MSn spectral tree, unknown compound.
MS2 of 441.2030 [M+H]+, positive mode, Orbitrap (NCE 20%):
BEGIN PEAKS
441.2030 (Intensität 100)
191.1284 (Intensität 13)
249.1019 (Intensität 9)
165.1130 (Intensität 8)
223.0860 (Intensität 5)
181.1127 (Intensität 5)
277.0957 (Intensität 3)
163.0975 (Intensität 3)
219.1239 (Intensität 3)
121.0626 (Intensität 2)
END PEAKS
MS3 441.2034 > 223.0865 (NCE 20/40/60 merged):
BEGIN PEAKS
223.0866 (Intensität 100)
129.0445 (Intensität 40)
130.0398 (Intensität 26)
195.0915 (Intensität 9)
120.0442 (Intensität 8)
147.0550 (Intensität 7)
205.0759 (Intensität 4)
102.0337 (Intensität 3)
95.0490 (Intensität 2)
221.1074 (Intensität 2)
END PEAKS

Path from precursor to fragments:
C25H25N6O2+ -(C11H14N4O)-> C14H11N2O+
1. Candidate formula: C25H24N6O2
2. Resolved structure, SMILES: CC(Oc1ccc(-c2cnc3ccccc3n2)cc1)C(=O)N1CCN(c2ncccn2)CC1
3. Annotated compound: 1-[4-(PYRIMIDIN-2-YL)PIPERAZIN-1-YL]-2-[4-(QUINOXALIN-2-YL)PHENOXY]PROPAN-1-ONE
